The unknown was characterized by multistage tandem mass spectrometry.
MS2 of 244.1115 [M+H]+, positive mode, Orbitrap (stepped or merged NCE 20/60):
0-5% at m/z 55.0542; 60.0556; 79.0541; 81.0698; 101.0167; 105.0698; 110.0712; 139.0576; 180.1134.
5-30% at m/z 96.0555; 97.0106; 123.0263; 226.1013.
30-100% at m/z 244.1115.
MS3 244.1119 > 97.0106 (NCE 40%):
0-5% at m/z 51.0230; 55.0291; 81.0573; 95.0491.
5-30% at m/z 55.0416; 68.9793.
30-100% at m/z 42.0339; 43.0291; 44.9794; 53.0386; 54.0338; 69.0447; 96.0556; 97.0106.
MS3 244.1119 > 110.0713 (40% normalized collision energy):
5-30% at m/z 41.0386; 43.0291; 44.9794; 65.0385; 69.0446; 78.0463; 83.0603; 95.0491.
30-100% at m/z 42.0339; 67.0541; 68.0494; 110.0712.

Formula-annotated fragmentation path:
C10H18N3O2S+ -(C5H13N3O2)-> C5H5S+
C10H18N3O2S+ -(C5H10O2S)-> C5H8N3+
- Elemental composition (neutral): C10H17N3O2S
- Class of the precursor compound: Organoheterocyclic compounds / Biotin and derivatives
- Identified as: 5-[(3aS,4S,6aR)-2-imino-1,3,3a,4,6,6a-hexahydrothieno[3,4-d]imidazol-4-yl]pentanoic acid
- Proposed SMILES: NC1=NC2C(CSC2CCCCC(=O)O)N1
